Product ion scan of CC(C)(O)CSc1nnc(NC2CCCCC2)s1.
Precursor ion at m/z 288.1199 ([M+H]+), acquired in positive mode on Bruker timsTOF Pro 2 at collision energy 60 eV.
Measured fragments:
mz = [72.9859,73.9931,75.0011,83.0855,99.9965,113.0168,132.9765,133.9846]
intensity = [10,39,29,100,64,6,34,59]
CCS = 169.9
